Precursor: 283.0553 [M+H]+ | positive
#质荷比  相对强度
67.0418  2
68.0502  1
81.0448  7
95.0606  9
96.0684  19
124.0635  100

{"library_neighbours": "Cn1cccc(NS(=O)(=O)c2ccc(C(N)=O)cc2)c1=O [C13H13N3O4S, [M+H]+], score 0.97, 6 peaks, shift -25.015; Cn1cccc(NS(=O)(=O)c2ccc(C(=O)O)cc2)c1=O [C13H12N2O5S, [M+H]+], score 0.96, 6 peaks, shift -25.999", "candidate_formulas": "C20H7FO (-0.2 ppm), C12H11FN2O3S (+2.1 ppm), C10H13F3N2S2 (+2.8 ppm), C6H14Cl2F2N4O2 (+6.5 ppm); 54 CHNOPSFCl formulas within 10 ppm", "formula": "C12H11FN2O3S", "smiles": "Cn1cccc(NS(=O)(=O)c2ccc(F)cc2)c1=O", "instrument": "Bruker timsTOF Pro 2", "collision_energy": "40 eV", "ccs": "155.2"}
